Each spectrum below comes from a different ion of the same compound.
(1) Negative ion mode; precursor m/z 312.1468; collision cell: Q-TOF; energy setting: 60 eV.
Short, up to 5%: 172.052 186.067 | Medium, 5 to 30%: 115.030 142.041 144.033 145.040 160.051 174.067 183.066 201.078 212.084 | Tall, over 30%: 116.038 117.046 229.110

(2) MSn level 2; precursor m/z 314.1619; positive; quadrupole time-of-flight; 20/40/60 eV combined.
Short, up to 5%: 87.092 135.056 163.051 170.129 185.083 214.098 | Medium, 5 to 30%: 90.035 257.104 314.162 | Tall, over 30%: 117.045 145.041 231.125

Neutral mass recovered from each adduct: 313.1541 from 312.1468 as [M-H]-; 313.1546 from 314.1619 as [M+H]+.
1. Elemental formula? C16H19N5O2
2. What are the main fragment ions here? from the [M+H]+ precursor, 257.104 C13H13N4O2+, 231.125 C12H15N4O+, 145.041 C8H5N2O+, 117.045 C7H5N2+
3. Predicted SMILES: C1CC1NC(=O)NC1CCN(C(=O)c2cccc3[nH]cnc23)C1
